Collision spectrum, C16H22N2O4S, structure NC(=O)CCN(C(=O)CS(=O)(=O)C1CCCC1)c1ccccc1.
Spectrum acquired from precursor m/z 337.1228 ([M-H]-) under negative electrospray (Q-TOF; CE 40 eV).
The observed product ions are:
78.9866 (174, CH3O2S-), 103.9574 (143, C2O3S-), 147.0489 (24, C6H11O2S-), 163.0866 (28, C9H11N2O-), 173.0279 (999, C7H9O3S-)
CCS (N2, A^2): 182.1
